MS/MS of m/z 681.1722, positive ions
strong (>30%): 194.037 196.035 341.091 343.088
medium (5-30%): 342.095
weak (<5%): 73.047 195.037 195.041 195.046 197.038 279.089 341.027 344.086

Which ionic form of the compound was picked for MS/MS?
[2M+H]+
Identify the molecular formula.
C15H17ClN2O5
Assign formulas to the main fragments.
341.091 C15H18ClN2O5+; 194.037 C10H9ClNO+
Which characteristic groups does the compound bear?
carboxylic acid; amide; lactam; methoxy; benzene ring; aryl chloride
Structural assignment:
COC(C)(C(=O)O)C(=O)NC1CC(=O)N(c2ccccc2Cl)C1
Name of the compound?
2-{[1-(2-chlorophenyl)-5-oxopyrrolidin-3-yl]carbamoyl}-2-methoxy-2-methylacetic acid
Instrument:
Bruker timsTOF Pro 2
Energy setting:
stepped 20/40/60 eV
Collision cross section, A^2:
242.3
